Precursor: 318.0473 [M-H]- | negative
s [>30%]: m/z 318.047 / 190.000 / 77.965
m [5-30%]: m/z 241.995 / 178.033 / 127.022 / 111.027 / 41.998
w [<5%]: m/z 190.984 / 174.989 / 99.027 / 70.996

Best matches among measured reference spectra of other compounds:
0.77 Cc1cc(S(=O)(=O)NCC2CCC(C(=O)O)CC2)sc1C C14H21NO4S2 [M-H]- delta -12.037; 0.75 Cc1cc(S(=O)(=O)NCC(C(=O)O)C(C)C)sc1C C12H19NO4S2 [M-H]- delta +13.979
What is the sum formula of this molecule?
C12H17NO5S2
Exercise: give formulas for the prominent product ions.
241.995 C9H8NO3S2-; 190.000 C6H8NO2S2-; 111.027 C6H7S-; 77.965 NO2S-; 41.998 CNO-
The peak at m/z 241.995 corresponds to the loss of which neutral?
C3H8O2
Peaks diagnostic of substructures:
41.998 = cyanate
From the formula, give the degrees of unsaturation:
5
Any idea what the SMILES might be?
Cc1cc(S(=O)(=O)NC(=O)CC2OCCCO2)sc1C
Exam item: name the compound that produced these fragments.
N-[(4,5-dimethylthiophen-2-yl)sulfonyl]-2-(1,3-dioxan-2-yl)acetamide
Instrument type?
Orbitrap ID-X, MSn scans merged into one pseudo-MS2
Energy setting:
stepped or merged NCE 20/40/45/60
